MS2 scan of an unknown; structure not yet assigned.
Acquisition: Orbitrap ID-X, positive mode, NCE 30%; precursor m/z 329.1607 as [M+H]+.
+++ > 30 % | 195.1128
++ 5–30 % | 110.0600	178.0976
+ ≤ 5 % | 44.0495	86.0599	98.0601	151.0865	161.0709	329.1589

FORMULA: C17H20N4O3
SMILES: c1c(-c2ccco2)cnn1CCNC(=O)CCc1c(C)noc1C
